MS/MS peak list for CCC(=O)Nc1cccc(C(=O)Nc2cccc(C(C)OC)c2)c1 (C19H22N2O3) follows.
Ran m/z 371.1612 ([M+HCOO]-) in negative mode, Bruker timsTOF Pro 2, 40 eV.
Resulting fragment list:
92.0504 58
148.0773 671
174.0560 27
237.1041 229
269.1306 379
293.1286 78
325.1565 999
